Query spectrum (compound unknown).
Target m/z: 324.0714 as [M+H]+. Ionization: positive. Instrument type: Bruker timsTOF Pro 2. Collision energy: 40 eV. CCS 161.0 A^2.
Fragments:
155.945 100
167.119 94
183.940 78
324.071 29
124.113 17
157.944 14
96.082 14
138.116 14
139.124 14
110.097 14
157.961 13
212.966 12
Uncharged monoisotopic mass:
323.0633
Precursor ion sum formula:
C14H19BrN3O+
Determine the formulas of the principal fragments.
183.940 C6H3BrNO+, 167.119 C9H15N2O+, 155.945 C5H3BrN+, 124.113 C8H14N+, 96.082 C6H10N+
Note: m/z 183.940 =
C6H3BrNO+
Which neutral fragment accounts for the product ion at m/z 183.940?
C8H16N2
Formula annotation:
C14H18BrN3O
rdbe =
7
Present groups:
amide; tertiary amine; pyridine; piperidine; pyrrolidine; aryl bromide
Structure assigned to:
2-[(4aS,7aS)-6-methyl-octahydro-1H-pyrrolo[3,4-b]pyridine-1-carbonyl]-3-bromopyridine
Resolved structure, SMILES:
C1C2C(CCCN2C(=O)c2ncccc2Br)CN1C
